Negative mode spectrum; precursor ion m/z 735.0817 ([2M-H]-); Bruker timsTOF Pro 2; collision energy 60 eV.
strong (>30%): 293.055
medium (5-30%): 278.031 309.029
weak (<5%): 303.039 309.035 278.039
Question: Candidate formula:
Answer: C16H11F3N2O3S
Question: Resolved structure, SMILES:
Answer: FC(F)(F)c1cc(-c2ccc(OC)cc2)nc(SCC(=O)O)c1C#N
